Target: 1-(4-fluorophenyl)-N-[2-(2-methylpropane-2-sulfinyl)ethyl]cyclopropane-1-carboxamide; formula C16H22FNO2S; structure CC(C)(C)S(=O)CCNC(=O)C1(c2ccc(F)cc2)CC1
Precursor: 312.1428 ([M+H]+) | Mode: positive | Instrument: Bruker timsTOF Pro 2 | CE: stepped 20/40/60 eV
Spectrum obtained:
# m/z	RA %	annotation
135.0614	100	C9H8F+
256.0809	75	C12H15FNO2S+
115.0552	30
133.0455	16	C9H6F+
163.0560	15	C10H8FO+
109.0458	15	C7H6F+
76.0227	13	C2H6NS+
206.0986	9	C12H13FNO+
